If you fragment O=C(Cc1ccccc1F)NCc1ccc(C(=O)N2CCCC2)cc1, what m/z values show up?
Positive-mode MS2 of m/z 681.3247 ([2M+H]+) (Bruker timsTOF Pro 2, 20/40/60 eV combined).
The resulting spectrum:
mz,int,Ion
341.166,100,C20H22FN2O2+
270.093,3,C16H13FNO2+
188.108,18,
160.113,3,
Collision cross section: 249.6
